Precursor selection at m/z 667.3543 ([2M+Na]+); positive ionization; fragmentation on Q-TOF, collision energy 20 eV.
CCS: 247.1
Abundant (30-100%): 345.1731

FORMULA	C16H26N4OS
FRAGMENTS	345.1731 C16H26N4NaOS+
